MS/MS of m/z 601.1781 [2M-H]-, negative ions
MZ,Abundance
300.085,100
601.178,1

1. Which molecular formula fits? C14H14F3NO3
2. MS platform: Bruker timsTOF Pro 2
3. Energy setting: 20 eV
4. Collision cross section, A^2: 219.6
